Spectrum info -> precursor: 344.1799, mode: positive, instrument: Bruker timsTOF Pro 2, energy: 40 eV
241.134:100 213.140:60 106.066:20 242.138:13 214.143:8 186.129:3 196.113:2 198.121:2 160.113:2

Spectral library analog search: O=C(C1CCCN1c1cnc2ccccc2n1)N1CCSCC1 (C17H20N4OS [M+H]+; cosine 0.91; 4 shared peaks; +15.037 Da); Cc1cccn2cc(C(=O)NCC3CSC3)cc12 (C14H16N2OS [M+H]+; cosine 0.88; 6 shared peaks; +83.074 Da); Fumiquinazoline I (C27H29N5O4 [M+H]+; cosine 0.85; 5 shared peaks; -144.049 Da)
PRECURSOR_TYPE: [M+H]+
Neutral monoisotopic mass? 343.1718
Possible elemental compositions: C15H28ClF2NO3 (+0.1 ppm), C19H25N3OS (+2.3 ppm), C18H27ClFNO2 (+3.5 ppm), C11H21F4N7O (-5.1 ppm), C16H21N7O2 (-8.9 ppm); 43 CHNOPSFCl formulas within 10 ppm
From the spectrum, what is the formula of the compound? C19H25N3OS
Q: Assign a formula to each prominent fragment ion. 241.134 C15H17N2O+, 213.140 C14H17N2+, 106.066 C7H8N+
Structural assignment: C1(C#N)CCCC(Nc2cc(C(=O)N3CCSCC3)ccc2C)C1
